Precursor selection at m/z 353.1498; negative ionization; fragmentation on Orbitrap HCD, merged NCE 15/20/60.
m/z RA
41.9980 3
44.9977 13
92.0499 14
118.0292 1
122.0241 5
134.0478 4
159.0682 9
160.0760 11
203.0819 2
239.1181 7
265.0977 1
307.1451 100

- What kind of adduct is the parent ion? [M+HCOO]-
- what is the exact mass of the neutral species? 308.1525
- Neutral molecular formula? C19H20N2O2
- Formula, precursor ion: C20H21N2O4-
- Functional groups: amide; benzene ring
- Top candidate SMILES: CC(NC(=O)c1ccc(NC(=O)C2CC2)cc1)c1ccccc1
